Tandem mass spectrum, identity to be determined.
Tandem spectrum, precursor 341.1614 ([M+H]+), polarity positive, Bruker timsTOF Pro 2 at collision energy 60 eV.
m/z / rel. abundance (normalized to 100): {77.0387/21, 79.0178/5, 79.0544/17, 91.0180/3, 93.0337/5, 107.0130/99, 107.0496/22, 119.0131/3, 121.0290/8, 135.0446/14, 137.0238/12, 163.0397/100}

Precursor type [M+H]+; M(neutral) = 341.1614 - 1.0073 = 340.1541 Da.
Of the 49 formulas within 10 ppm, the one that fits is C18H20N4O3 (+1.7 ppm, RDBE 11).
Which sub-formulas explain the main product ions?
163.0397 C9H7O3+, loss of C9H14N4
137.0238 C7H5O3+, loss of C11H16N4
135.0446 C8H7O2+, loss of C10H14N4O
121.0290 C7H5O2+, loss of C11H16N4O
107.0496 C7H7O+, loss of C11H14N4O2
107.0130 C6H3O2+, loss of C12H18N4O
93.0337 C6H5O+, loss of C12H16N4O2
79.0544 C6H7+, loss of C12H14N4O3
77.0387 C6H5+, loss of C12H16N4O3; phenyl
Explained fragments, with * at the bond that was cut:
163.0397 *C(=O)c1cccc2c1OCCO2
135.0446 *c1cccc2c1OCCO2
Verdict: O=C(c1cccc2c1OCCO2)N1CCC(Nc2cccnn2)CC1 (formula C18H20N4O3).
